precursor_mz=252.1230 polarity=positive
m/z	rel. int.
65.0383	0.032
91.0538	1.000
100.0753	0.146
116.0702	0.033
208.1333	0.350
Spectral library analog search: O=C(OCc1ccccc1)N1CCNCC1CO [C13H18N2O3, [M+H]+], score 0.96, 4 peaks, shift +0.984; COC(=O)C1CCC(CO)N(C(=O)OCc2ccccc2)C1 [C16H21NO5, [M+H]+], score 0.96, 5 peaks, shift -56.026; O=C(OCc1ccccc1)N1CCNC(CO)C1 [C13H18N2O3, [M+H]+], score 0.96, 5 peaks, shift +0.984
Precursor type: [M+H]+
Elemental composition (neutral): C13H17NO4
Report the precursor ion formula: C13H18NO4+
Write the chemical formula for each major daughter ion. 208.1333 C12H18NO2+; 100.0753 C5H10NO+; 91.0538 C7H7+
Which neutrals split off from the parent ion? CO2 (carbon dioxide) to 208.1333
Putative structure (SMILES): O=C(OCc1ccccc1)N1CC(O)CC1CO
Instrument: Orbitrap ID-X
CE: merged NCE 15/20/60
